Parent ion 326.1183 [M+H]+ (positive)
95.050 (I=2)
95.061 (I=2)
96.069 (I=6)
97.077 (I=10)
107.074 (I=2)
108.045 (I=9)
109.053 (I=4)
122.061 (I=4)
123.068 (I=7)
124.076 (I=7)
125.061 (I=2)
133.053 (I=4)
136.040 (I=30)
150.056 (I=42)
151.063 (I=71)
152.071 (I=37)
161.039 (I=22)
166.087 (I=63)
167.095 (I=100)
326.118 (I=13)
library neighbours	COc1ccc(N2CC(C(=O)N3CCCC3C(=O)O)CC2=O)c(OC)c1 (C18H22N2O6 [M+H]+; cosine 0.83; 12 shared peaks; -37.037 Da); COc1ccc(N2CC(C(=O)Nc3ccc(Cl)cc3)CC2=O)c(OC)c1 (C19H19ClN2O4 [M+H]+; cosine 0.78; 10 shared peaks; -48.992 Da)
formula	C14H19N3O4S
fragments	167.095 C9H13NO2+, 166.087 C9H12NO2+, 151.063 C8H9NO2+
smiles	Cc1[nH]nc(C)c1S(=O)(=O)N(C)c1ccc(OC)cc1OC
instrument	Bruker timsTOF Pro 2
collision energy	stepped 20/40/60 eV
ccs	171.9
